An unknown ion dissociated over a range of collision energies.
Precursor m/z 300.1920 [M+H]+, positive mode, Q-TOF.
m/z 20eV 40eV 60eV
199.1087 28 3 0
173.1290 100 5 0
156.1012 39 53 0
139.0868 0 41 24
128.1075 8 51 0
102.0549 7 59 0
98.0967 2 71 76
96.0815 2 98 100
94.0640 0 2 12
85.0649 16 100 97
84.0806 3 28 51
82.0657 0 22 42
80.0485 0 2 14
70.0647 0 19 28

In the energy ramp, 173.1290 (C8H17N2O2+) starts as the base peak and 96.0815 (C6H10N+) ends as it.
Question: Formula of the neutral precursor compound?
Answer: C14H25N3O4
Question: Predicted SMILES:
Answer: COCC(=O)N1CCC(NC(=O)NC2CC(OC)C2)CC1
